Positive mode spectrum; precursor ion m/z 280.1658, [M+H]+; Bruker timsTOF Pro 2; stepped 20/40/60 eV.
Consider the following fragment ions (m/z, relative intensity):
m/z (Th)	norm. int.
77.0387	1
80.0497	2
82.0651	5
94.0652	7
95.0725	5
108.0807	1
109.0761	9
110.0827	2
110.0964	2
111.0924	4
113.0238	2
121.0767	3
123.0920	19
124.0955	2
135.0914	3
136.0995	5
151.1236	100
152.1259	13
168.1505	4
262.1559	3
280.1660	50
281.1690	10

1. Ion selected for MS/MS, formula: C14H22N3O3+
2. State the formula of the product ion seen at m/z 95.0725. C6H9N+
3. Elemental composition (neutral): C14H21N3O3
4. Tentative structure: O=C(O)C1CC1C(=O)NC(C)Cc1c(C)nn(C)c1C
